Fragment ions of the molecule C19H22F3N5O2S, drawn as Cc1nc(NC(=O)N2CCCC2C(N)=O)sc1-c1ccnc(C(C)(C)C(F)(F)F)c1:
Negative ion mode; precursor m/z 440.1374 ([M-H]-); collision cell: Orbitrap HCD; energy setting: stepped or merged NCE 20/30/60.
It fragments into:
MZ = np.array([65.0142, 113.0716, 139.0509, 234.0566, 259.0510, 273.0677, 300.0774, 440.1357])
I = np.array([4, 25, 21, 4, 27, 5, 93, 100])
label = ["C3HN2-", "C5H9N2O-", "C6H7N2O2-", "", "", "C12H12F3N2S-", "", "C19H21F3N5O2S-"]
